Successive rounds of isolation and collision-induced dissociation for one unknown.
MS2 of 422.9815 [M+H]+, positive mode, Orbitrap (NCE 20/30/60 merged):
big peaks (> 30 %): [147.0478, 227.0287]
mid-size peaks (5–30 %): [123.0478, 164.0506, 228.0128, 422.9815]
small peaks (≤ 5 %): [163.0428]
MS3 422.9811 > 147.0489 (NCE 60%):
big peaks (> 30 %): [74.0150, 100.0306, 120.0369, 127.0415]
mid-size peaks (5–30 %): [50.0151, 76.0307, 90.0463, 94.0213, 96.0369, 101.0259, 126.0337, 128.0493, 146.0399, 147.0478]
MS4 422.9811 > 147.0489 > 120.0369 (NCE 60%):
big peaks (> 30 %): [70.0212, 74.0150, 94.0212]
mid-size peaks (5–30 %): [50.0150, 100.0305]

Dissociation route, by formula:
C17H13BrFN2O3S+ -(C8H7BrNO3S)-> C9H6FN+ -(CHN)-> C8H5F+
Question: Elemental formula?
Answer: C17H12BrFN2O3S
Question: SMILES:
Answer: O=C(Cc1ccc(Br)cc1)NS(=O)(=O)c1ccc(F)c2ncccc12
